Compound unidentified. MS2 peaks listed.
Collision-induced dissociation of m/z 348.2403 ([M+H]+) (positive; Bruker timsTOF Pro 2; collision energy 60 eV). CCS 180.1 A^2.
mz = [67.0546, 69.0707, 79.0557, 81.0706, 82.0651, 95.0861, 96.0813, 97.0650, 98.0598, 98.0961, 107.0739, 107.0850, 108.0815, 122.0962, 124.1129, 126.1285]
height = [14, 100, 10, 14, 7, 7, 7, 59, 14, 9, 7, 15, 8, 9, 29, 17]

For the [M+H]+ case the neutral comes to 348.2403 - 1.0073 = 347.2330 Da.
Formula: C18H29N5O2, +2.6 ppm, RDBE 7 (one of 13 candidates at 10 ppm).
Consistent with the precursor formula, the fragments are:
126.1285 C8H16N+, loss of C10H14N4O2
124.1129 C8H14N+, loss of C10H16N4O2
107.0850 C8H11+, loss of C10H19N5O2
97.0650 C6H9O+, loss of C12H21N5O
69.0707 C5H9+, loss of C13H21N5O2
The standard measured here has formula C18H29N5O2 and structure CCC1(C(=O)N2CCC(NC(=O)Cn3ccnn3)CC(C)(C)C2)CC1.
